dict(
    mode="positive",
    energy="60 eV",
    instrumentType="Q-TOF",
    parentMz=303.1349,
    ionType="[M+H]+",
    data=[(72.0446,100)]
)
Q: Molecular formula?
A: C16H18N2O4
Q: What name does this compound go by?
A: 8-[(dimethylcarbamoyl)oxy]naphthalen-2-yl N,N-dimethylcarbamate
Q: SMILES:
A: CN(C)C(=O)Oc1ccc2cccc(OC(=O)N(C)C)c2c1
